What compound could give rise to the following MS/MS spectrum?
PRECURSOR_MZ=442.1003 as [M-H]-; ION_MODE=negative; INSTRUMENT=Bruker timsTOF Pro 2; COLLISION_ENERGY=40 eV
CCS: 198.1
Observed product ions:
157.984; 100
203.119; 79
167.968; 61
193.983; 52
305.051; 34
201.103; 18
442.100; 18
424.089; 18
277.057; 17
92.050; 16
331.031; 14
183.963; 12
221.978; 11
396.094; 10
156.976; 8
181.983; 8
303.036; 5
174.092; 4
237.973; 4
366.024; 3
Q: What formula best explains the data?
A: C22H22ClN3O3S
Q: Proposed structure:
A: O=C(Nc1ccccc1)C1CCCN(C(=O)CC2Sc3ccc(Cl)cc3NC2=O)C1
